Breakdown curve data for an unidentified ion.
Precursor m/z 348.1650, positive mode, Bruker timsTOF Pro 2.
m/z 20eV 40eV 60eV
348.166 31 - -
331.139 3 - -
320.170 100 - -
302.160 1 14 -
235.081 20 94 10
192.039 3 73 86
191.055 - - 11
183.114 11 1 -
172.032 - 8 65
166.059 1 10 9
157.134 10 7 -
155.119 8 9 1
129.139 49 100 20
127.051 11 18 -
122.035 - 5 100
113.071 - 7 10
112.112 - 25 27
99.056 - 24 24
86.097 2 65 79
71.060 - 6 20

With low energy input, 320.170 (C13H21F3N5O+) is the prominent product ion; with high energy input, 122.035 (C5H4N3O+) is.
- Precursor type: [M+H]+
- Which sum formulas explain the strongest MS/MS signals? 320.170 C13H21F3N5O+, 302.160 C13H19F3N5+, 235.081 C8H10F3N4O+, 192.039 C6H5F3N3O+, 191.055 C8H7N4O2+, 183.114 C9H15N2O2+, 166.059 C5H7F3N3+, 157.134 C8H17N2O+
- Write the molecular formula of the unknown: C14H20F3N5O2
- Suggested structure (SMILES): CC(C)CC1C(=O)NCCN1C(=O)Nc1ccn(CC(F)(F)F)n1
